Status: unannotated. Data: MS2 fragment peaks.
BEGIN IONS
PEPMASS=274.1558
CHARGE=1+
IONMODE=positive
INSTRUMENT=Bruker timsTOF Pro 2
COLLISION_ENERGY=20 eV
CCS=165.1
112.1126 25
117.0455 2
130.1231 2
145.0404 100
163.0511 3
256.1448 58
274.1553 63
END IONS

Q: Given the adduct [M+H]+, what is the neutral mass? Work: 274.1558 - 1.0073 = 273.1485 Da.
Formula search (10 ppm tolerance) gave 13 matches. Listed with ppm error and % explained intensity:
C7H21ClFN7O +1.9 ppm, 84%
C15H19N3O2 +2.9 ppm, 100%
C13H24NO3P -3.1 ppm, 99%
C10H20ClN7 +6.0 ppm, 69%
Equal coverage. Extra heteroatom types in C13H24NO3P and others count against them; C15H19N3O2 stands (+2.9 ppm, RDBE 8).
Interpretation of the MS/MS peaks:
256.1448 C15H18N3O+, loss of water (H2O)
145.0404 C8H5N2O+, loss of C7H15NO
112.1126 C7H14N+, loss of C8H6N2O2
Hence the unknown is CCC1(O)CCCN(C(=O)c2cc3cccnc3[nH]2)C1, corresponding to C15H19N3O2.
